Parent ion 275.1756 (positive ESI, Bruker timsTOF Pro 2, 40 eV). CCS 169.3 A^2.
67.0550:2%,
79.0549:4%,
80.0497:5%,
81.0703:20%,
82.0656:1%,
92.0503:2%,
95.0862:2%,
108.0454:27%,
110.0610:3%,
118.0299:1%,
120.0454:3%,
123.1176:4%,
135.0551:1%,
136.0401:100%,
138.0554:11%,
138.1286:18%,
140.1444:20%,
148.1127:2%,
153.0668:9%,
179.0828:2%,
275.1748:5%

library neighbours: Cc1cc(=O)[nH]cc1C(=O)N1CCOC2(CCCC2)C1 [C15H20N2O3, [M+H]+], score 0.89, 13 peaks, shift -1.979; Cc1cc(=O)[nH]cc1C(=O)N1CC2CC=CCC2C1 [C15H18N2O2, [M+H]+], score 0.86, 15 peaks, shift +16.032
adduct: [M+H]+
candidate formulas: C16H22N2O2 (+0.7 ppm), C13H23FN2O3 (-3.5 ppm), C14H27O3P (-5.3 ppm), C11H22F4N2O (+5.5 ppm); 9 CHNOPSFCl formulas within 10 ppm
formula: C16H22N2O2
smiles: Cc1cc(=O)[nH]cc1C(=O)N1C(C)CC2CCCCC21
